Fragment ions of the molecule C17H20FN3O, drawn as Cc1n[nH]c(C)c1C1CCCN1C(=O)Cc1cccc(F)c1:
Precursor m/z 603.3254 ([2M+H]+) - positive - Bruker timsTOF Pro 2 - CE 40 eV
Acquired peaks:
30-100%: 302.166 [C17H21FN3O+]
5-30%: 70.065 [C4H8N+], 206.098 [C12H13FNO+]
0-5%: 73.048
Collision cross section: 231.5
